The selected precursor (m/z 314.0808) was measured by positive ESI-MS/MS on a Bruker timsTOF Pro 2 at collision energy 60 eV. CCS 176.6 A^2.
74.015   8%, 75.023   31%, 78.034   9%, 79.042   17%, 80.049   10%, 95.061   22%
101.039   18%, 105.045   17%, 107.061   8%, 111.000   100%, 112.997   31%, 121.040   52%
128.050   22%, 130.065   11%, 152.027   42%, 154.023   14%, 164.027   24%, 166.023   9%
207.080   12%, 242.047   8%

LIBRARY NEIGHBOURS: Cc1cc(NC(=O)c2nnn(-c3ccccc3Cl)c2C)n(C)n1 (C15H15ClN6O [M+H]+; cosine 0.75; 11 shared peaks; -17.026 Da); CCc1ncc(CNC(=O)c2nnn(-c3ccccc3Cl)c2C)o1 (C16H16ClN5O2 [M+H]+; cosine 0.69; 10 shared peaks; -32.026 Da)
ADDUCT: [M+H]+
NEUTRAL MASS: 313.0730
FORMULA: C15H12ClN5O
GROUPS: amide, benzene ring, pyridine, aryl chloride
SMILES: Cc1c(C(=O)Nc2ccncc2)nnn1-c1ccccc1Cl
